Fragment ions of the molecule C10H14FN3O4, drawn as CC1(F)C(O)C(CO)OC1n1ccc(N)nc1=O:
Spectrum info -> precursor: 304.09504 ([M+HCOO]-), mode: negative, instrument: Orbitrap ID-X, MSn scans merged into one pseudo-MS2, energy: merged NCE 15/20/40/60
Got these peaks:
S [> 30 %]: 41.99830	238.08260 | M [5–30 %]: 44.99781	135.05631	147.05630	177.06670	195.07707	258.08858
